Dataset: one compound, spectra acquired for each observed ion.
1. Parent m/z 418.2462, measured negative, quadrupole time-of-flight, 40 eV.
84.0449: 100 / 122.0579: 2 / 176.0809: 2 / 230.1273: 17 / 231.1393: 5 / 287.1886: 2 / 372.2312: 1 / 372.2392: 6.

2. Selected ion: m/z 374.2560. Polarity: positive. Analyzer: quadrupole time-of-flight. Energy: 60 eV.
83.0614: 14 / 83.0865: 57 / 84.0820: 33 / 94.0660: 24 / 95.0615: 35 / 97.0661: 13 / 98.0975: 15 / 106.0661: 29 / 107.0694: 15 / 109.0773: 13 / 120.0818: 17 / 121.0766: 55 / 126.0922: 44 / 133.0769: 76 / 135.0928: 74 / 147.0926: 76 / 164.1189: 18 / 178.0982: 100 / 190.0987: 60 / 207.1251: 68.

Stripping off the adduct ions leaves 373.2480 from 418.2462 as [M+HCOO]-; 373.2487 from 374.2560 as [M+H]+.
FORMULA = C20H31N5O2
FRAGMENTS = from the [M+H]+ precursor, 207.1251 C10H15N4O+; 178.0982 C9H12N3O+; 147.0926 C9H11N2+; 135.0928 C8H11N2+; 133.0769 C8H9N2+
SMILES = CC1CCN(C(=O)N2CC(CNC(=O)C3CC3)C(c3cncn3C)C2)CC1
